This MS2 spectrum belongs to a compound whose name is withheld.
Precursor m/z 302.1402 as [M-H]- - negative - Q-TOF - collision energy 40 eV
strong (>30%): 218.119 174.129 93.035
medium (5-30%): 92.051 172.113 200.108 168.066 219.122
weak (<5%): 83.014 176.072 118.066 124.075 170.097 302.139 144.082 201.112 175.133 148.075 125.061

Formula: C17H21NO4
Groups: carboxylic acid, amide, benzene ring
Smiles: O=C(O)C1CCC(NC(=O)C2(Oc3ccccc3)CC2)CC1
